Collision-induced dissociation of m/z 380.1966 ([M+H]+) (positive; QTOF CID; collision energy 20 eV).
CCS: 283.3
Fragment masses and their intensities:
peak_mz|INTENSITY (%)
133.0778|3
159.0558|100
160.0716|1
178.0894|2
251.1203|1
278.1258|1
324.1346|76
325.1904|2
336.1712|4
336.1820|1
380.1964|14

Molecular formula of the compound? C22H25N3O3. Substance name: tert-butyl (2S)-2-({5-methylpyrazolo[1,5-a]pyridin-3-yl}formamido)-3-phenylpropanoate. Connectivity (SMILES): Cc1ccn2ncc(C(=O)NC(Cc3ccccc3)C(=O)OC(C)(C)C)c2c1.
